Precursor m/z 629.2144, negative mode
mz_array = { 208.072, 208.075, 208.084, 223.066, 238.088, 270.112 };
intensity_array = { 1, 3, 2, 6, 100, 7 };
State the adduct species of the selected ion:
[2M-H]-
Predicted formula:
C17H17NO5
MS2 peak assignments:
270.112 C16H16NO3-; 238.088 C15H12NO2-; 223.066 C14H9NO2-; 208.075 C14H10NO-
Connectivity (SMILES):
COc1ccc(C(=O)Nc2cccc(CC(=O)O)c2)c(OC)c1
Instrument:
Bruker timsTOF Pro 2
Which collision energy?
40 eV
CCS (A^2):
233.7
